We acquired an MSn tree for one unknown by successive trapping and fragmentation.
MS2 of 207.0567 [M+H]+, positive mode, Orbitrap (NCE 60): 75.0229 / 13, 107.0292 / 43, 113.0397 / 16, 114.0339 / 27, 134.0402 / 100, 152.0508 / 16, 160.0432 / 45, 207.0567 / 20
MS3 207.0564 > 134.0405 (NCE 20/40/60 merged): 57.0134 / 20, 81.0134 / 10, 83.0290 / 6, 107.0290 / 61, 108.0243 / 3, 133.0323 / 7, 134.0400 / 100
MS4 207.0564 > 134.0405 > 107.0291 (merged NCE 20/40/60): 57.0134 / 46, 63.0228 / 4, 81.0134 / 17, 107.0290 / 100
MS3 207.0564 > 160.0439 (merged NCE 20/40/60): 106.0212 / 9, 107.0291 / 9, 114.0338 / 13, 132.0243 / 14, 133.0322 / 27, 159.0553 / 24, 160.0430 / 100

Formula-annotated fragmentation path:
C10H8FN2O2+ -(CH3O2)-> C9H5FN2+
Formula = C10H7FN2O2
Smiles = O=C(O)c1ccn(-c2ccccc2F)n1
